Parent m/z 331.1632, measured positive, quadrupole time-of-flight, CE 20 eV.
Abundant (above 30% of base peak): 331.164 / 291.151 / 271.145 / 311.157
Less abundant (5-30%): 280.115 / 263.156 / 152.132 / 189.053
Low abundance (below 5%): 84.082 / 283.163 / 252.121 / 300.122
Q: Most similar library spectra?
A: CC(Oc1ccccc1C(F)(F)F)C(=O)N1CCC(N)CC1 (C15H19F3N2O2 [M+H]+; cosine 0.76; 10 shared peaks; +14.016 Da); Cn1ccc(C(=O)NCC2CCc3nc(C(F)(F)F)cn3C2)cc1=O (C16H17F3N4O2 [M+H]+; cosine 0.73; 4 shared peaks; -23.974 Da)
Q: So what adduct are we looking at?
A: [M+H]+
Q: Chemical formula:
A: C16H21F3N2O2
Q: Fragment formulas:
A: 311.157 C16H21F2N2O2+; 291.151 C16H20FN2O2+; 280.115 C15H16F2NO2+; 271.145 C16H19N2O2+; 152.132 C9H16N2+
Q: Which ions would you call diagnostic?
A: 84.082 = tetrahydropyridinium (piperidine type)
Q: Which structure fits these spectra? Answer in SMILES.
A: CNC1CCN(C(=O)C(C)Oc2ccccc2C(F)(F)F)CC1
